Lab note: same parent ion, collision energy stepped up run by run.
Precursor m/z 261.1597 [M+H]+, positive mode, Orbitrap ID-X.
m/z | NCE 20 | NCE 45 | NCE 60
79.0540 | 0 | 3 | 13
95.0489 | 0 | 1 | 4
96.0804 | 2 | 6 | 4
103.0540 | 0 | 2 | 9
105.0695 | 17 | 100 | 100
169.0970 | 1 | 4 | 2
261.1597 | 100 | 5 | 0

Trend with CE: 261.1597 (C15H21N2O2+) dominant early, 105.0695 (C8H9+) dominant late.
Peak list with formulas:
105.0695 C8H9+; 79.0540 C6H7+
Determine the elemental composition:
C15H20N2O2
Known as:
fenspiride
Annotation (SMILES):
O=C1NCC2(CCN(CCc3ccccc3)CC2)O1
